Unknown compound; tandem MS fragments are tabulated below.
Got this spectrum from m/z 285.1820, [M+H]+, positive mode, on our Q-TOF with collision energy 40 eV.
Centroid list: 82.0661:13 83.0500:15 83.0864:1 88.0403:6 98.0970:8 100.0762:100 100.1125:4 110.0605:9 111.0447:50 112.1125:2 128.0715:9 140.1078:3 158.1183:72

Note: [M+H]+ assumed; M = 285.1820 - 1.0073 = 284.1747 Da.
10 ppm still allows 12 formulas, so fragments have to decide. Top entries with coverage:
C14H24N2O4 +3.9 ppm, 93%
C12H21FN6O -4.8 ppm, 48%
C8H25N6O3P +7.6 ppm, 64%
C9H22F2N6O2 -8.8 ppm, 64%
Note: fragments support C14H24N2O4 best. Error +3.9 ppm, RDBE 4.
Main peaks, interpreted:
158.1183 C8H16NO2+, loss of C6H9NO2
128.0715 C6H10NO2+, loss of C8H15NO2
111.0447 C6H7O2+, loss of C8H18N2O2
110.0605 C6H8NO+, loss of C8H17NO3
100.0762 C5H10NO+, loss of C9H15NO3
98.0970 C6H12N+, loss of C8H13NO4
88.0403 C3H6NO2+, loss of C11H19NO2
83.0500 C5H7O+, loss of C9H18N2O3
82.0661 C5H8N+, loss of C9H17NO4
The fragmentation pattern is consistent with CC1CCCCN1C(=O)COC(=O)CCCCC(N)=O, formula C14H24N2O4.
